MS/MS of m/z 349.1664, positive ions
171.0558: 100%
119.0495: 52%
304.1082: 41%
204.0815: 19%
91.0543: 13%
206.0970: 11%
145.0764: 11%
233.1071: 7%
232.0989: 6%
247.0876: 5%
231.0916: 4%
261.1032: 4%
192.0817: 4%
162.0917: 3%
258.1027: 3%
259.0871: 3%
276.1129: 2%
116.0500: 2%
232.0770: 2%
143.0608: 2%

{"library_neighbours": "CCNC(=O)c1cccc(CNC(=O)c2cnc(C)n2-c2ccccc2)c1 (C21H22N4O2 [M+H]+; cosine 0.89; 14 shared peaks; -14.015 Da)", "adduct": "[M+H]+", "formula": "C20H20N4O2", "diagnostic_ions": "91.0543 = benzyl/tropylium", "smiles": "CCNC(=O)c1cccc(CNC(=O)c2cncn2-c2ccccc2)c1", "instrument": "Bruker timsTOF Pro 2", "collision_energy": "40 eV", "ccs": "184.9"}
